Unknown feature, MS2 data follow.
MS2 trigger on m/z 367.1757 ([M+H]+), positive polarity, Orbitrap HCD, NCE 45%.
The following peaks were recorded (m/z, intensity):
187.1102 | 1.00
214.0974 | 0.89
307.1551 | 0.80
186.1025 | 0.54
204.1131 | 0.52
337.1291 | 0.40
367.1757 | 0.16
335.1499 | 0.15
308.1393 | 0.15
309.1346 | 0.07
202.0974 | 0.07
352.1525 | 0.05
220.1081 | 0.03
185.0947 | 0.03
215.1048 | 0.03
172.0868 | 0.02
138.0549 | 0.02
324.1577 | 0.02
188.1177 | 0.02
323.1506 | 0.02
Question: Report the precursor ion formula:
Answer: C20H23N4O3+
Question: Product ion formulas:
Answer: 307.1551 C18H19N4O+; 214.0974 C12H12N3O+; 187.1102 C11H13N3+
Question: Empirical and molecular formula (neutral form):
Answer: C20H22N4O3
Question: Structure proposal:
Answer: c1(OC)ccc(OC)c(NC(=O)c2c3c(nc4c2c(C)nn4C)CCC3)c1
